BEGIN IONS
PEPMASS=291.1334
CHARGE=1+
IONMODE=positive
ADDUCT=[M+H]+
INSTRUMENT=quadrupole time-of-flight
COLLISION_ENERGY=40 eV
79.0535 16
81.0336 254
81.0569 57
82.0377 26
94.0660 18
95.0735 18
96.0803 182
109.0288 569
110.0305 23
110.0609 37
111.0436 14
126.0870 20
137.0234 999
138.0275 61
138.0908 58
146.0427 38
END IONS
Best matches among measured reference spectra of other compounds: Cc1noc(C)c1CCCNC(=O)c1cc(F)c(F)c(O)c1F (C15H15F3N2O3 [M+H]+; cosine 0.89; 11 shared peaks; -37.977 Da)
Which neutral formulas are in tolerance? C15H18N2O4 (-1.8 ppm), C8H18N8O2S (-4.2 ppm), C18H17F3 (-7.3 ppm); 29 CHNOPSFCl formulas within 10 ppm
Formula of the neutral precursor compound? C15H18N2O4
Fragment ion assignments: 138.0908 C8H12NO+, 137.0234 C7H5O3+, 110.0609 C6H8NO+, 109.0288 C6H5O2+, 96.0803 C6H10N+, 81.0569 C5H7N+, 81.0336 C5H5O+
Tentative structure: Cc1noc(C)c1C(C)CNC(=O)c1cc(O)cc(O)c1
